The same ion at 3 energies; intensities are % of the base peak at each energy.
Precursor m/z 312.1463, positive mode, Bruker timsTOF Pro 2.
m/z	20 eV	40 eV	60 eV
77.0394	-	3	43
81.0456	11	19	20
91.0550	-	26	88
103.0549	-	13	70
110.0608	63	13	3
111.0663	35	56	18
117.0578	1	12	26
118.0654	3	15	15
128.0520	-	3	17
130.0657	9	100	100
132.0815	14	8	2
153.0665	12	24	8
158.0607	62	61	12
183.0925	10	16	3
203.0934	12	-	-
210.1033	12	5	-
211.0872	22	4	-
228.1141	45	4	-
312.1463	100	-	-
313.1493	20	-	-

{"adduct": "[M+H]+", "fragments": "203.0934 C10H11N4O+, 153.0665 C7H9N2O2+, 110.0608 C6H8NO+, 91.0550 C7H7+, 81.0456 C4H5N2+, 77.0394 C6H5+", "formula": "C16H17N5O2", "smiles": "C(NC(=O)c1cn(-c2ccccc2C)nn1)c1cnc(CC)o1"}
